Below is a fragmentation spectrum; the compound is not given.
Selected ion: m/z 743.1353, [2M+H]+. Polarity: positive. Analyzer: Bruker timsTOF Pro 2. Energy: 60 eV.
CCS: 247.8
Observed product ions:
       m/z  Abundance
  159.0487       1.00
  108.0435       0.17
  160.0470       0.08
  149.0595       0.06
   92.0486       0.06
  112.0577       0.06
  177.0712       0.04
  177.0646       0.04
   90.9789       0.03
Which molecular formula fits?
C16H15F2NO5S
Molecular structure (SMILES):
O=C(O)CCc1ccc(S(=O)(=O)Nc2ccc(OC(F)F)cc2)cc1
